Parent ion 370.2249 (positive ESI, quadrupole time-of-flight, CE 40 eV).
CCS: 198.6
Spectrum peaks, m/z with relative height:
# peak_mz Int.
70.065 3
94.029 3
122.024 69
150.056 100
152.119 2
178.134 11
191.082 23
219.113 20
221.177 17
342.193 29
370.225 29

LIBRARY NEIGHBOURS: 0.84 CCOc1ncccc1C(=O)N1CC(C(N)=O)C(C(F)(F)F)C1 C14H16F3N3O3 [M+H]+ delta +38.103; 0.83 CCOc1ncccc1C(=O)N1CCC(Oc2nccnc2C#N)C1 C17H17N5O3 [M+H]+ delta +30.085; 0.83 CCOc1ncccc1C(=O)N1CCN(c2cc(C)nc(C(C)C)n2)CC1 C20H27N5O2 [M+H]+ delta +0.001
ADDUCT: [M+H]+
CANDIDATE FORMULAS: C11H29FN9O2P (+2.8 ppm), C20H27N5O2 (+3.1 ppm), C13H32N5O5P (+9.5 ppm), C18H26F3N5 (+9.7 ppm); 34 CHNOPSFCl formulas within 10 ppm
FORMULA: C20H27N5O2
PRECURSOR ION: C20H28N5O2+
FRAGMENTS: 342.193 C18H24N5O2+, 219.113 C12H15N2O2+, 191.082 C10H11N2O2+, 150.056 C8H8NO2+, 122.024 C6H4NO2+
SMILES: C1CN(c2cc(C)nc(C(C)C)n2)CCN1C(=O)c1ccc(OCC)nc1
NAME: 4-[4-(6-ethoxypyridine-3-carbonyl)piperazin-1-yl]-6-methyl-2-(propan-2-yl)pyrimidine
